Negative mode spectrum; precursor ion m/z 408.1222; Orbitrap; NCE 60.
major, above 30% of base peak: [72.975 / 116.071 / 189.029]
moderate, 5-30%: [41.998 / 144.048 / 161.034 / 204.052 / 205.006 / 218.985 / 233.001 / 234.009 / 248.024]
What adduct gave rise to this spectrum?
[M-H]-
Composition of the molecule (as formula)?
C18H23N3O6S
Any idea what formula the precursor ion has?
C18H22N3O6S-
Assign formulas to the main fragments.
233.001 C10H5N2O3S-, 205.006 C9H5N2O2S-, 189.029 C9H5N2O3-, 161.034 C8H5N2O2-, 144.048 C6H10NOS-, 116.071 C5H10NO2-, 72.975 C2HOS-, 41.998 CNO-
Which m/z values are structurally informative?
41.998 = cyanate
Deduced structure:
COc1cc2[nH]c(CSCC(=O)NC(C(=O)O)C(C)C)nc(=O)c2cc1OC
Q: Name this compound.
rac-(2S)-2-[[2-[(6,7-dimethoxy-4-oxo-3H-quinazolin-2-yl)methylsulfanyl]acetyl]amino]-3-methyl-butanoic acid
